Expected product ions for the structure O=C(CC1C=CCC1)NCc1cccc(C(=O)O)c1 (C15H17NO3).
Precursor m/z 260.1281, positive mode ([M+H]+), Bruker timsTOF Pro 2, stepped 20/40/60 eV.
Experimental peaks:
135.0446[100.0] 260.1286[22.6] 77.0393[21.9] 242.1182[15.6] 81.0707[10.8] 83.0863[10.7] 107.0496[10.2] 79.0550[9.5] 91.0548[6.0] 89.0393[5.9] 119.0497[5.6] 218.1182[3.2]
Collision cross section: 162.9
